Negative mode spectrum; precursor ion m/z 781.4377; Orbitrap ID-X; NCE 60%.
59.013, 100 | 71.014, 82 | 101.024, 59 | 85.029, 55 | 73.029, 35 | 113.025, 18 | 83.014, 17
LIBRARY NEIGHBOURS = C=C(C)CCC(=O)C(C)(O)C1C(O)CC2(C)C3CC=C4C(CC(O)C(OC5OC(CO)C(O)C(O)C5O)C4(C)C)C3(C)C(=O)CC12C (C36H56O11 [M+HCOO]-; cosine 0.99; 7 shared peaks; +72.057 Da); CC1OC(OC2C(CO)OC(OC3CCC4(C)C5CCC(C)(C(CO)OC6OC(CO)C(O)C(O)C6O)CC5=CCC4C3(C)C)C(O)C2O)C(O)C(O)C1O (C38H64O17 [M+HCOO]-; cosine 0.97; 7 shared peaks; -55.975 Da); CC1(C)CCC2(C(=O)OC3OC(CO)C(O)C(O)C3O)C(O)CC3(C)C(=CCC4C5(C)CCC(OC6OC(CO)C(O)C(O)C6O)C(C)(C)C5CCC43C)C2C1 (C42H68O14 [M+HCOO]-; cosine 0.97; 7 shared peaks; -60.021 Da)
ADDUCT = [M-H]-
FORMULA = C41H66O14
FRAGMENTS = 101.024 C4H5O3-; 71.014 C3H3O2-; 59.013 C2H3O2-
CLASS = Lipids and lipid-like molecules > Steroids and steroid derivatives > Steroidal glycosides
GROUPS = carboxylic acid; alcohol; glycoside; steroid-type tetracycle
SMILES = C1(O)CC(C(C)CCC=C(C)C(=O)O)C2(C)C(O)CC34CC35CCC(OC3OCC(O)C(O)C3OC3OC(CO)C(O)C(O)C3O)C(C)(C)C5CCC4C12C
